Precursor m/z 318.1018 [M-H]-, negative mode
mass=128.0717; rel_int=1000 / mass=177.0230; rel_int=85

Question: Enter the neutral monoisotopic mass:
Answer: 319.1088
Question: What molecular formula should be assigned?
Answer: C16H18ClN3O2
Question: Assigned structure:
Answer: CC1(C(=O)O)CCN(Cc2c[nH]nc2-c2cccc(Cl)c2)C1
Question: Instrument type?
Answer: Bruker timsTOF Pro 2
Question: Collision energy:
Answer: 40 eV
Question: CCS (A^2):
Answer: 177.3
